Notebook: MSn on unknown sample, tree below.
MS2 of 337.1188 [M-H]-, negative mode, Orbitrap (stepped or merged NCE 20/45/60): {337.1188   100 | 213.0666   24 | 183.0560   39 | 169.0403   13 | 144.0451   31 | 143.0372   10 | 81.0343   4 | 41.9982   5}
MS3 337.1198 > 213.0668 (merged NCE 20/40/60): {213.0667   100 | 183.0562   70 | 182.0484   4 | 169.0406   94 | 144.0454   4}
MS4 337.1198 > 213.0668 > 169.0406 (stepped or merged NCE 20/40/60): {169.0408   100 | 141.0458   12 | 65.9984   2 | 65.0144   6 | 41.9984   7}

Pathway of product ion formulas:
C19H17N2O4- -(C7H8O2)-> C12H9N2O2- -(C2H4O)-> C10H5N2O-
Assigned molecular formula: C19H18N2O4. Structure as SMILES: Cc1ccc(C2COCCN2C(=O)c2c[nH]c(=O)c3ccccc23)o1.
